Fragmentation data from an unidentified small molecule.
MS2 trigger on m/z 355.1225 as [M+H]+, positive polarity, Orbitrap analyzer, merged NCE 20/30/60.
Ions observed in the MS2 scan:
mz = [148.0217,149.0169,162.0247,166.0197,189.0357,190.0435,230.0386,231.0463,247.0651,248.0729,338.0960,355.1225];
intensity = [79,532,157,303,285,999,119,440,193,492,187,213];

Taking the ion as [M+H]+, the neutral mass is 355.1225 - 1.0073 = 354.1152 Da.
Mass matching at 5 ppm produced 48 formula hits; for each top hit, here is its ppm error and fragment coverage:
C12H17F3N4O5 +0.3 ppm, 92%
C18H18N4O2S +0.5 ppm, 100%
C15H19FN4O3S -2.7 ppm, 95%
C13H19ClN8S +2.9 ppm, 87%
Fragment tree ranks C18H18N4O2S first (+0.5 ppm, RDBE 12).
Main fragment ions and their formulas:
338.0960 C18H16N3O2S+, loss of ammonia (H3N)
247.0651 C11H11N4OS+, loss of C7H8O
230.0386 C11H8N3OS+, loss of C7H11NO
190.0435 C9H8N3S+, loss of C9H11NO2
Assign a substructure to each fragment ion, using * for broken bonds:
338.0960 *C(=O)CSc1nnc(COc2ccccc2C)n1-c1ccccc1
247.0651 *Cc1nnc(SCC(N)=O)n1-c1ccccc1
230.0386 *Cc1nnc(SCC(*)=O)n1-c1ccccc1
The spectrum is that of A2ti-2, C18H18N4O2S, SMILES Cc1ccccc1OCc1nnc(SCC(N)=O)n1-c1ccccc1.
